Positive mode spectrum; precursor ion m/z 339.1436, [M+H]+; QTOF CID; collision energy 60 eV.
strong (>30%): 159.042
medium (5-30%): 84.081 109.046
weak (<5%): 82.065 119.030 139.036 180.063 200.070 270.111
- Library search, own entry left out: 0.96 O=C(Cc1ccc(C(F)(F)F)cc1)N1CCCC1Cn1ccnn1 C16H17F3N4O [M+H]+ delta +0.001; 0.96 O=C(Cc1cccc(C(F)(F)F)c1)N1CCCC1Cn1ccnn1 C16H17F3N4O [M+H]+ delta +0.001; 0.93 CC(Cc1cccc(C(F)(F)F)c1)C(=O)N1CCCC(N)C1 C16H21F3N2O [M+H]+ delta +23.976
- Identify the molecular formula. C16H17F3N4O
- Neutral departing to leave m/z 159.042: C8H12N4O
- Substructures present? amide; benzene ring; pyrrolidine; trifluoromethyl
- Which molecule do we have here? 1-[(2S)-2-[(1H-1,2,3-triazol-1-yl)methyl]pyrrolidin-1-yl]-2-[2-(trifluoromethyl)phenyl]ethan-1-one
- Give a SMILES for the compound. O=C(Cc1ccccc1C(F)(F)F)N1CCCC1Cn1ccnn1
